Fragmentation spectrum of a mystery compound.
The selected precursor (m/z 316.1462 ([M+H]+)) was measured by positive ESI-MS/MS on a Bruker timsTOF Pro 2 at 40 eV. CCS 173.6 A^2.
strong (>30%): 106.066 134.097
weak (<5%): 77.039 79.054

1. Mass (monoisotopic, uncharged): 315.1383
2. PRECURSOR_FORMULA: C17H19FN3O2+
3. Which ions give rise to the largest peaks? 134.097 C9H12N+, 106.066 C7H8N+, 77.039 C6H5+
4. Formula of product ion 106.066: C7H8N+
5. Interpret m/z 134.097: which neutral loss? C8H7FN2O2
6. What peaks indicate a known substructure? 77.039 = phenyl
7. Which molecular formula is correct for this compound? C17H18FN3O2
8. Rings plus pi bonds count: 10
9. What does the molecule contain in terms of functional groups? amide, aniline nitrogen, benzene ring, aryl fluoride
10. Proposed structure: CCN(CC(=O)Nc1ccc(F)c(C(N)=O)c1)c1ccccc1
